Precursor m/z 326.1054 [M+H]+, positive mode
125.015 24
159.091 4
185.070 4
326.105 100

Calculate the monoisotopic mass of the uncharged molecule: 325.0982
Possible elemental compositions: C18H16ClN3O (-0.2 ppm), C8H14ClF2N9O (+1.0 ppm), C16H12FN5O2 (+1.9 ppm), C9H20N5O4PS (+2.3 ppm); 26 CHNOPSFCl formulas within 5 ppm
What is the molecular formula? C18H16ClN3O
Annotate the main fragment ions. 185.070 C11H9N2O+, 159.091 C10H11N2+, 125.015 C7H6Cl+
Best-matching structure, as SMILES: Cc1cc(C(=O)NCc2ccc(Cl)cc2)n(-c2ccccc2)n1
Compound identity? N-[(4-CHLOROPHENYL)METHYL]-3-METHYL-1-PHENYL-1H-PYRAZOLE-5-CARBOXAMIDE
Which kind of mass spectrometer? Orbitrap ID-X
Collision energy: 20% (normalized)
